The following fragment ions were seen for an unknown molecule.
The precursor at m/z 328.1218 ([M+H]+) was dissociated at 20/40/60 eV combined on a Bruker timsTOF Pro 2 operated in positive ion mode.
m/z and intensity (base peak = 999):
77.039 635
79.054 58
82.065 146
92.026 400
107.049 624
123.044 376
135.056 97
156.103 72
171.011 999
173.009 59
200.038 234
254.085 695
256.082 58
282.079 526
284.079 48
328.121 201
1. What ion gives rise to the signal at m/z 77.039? C6H5+
2. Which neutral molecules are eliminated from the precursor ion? C3H6O2 (C3H6O2 (methyl acetate or propionic acid)) to 254.085
3. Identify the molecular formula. C15H21NO5S
4. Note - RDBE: 6
5. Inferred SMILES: O=C(OCC)C1CCN(S(=O)(=O)c2ccc(OC)cc2)CC1
